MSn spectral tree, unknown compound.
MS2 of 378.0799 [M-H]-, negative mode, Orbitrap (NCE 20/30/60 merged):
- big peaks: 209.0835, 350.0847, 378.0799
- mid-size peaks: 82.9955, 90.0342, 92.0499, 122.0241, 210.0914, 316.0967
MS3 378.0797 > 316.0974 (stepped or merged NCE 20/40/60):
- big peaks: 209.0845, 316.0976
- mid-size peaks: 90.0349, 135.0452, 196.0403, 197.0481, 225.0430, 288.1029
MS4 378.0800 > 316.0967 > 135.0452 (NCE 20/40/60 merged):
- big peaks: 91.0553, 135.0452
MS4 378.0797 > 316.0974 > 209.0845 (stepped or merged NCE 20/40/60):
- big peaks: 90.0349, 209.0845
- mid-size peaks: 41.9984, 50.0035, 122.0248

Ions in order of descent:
C21H16NO4S- -(CH2OS)-> C20H14NO3- -(C12H7NO)-> C8H7O2-
C21H16NO4S- -(CH2OS)-> C20H14NO3- -(C6H3O2)-> C14H11NO-
1. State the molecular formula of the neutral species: C21H17NO4S
2. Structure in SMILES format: Cc1ccc(C(=O)Nc2cccc(C(=O)OCC(=O)c3cccs3)c2)cc1
3. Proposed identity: 2-oxo-2-(2-thienyl)ethyl 3-[(4-methylbenzoyl)amino]benzoate
